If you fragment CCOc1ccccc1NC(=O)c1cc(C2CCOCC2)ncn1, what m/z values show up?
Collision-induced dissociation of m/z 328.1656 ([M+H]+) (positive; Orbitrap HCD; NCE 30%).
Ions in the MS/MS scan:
strong (>30%): 282.124 [C16H16N3O2+] 310.155 [C18H20N3O2+] 328.165 [C18H22N3O3+]
medium (5-30%): 199.074 [C11H9N3O+] 264.113 [C16H14N3O+]
weak (<5%): 121.064 [C8H9O+] 163.086 [C9H11N2O+] 238.097 [C14H12N3O+] 241.085 300.134 [C16H18N3O3+]
